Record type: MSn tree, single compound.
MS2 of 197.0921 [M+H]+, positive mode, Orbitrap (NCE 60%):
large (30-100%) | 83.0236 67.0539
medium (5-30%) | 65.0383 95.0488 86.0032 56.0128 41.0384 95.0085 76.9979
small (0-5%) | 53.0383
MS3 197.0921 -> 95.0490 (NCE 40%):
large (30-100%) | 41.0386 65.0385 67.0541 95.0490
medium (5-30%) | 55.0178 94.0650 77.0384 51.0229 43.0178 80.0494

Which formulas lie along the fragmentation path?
C9H13N2O3+ -(C3H6N2O2)-> C6H7O+
1. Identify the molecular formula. C9H12N2O3
2. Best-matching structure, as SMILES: Cc1noc(C2C(C(=O)O)C2(C)C)n1
